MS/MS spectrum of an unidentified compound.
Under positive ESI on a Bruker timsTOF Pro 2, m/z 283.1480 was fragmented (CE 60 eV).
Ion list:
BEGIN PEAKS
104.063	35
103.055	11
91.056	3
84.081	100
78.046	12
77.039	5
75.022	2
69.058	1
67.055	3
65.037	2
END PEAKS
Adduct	[M+H]+
Formula	C14H22N2O2S
Smiles	CS(=O)(=O)Cc1ccc(CNC2CCCNC2)cc1
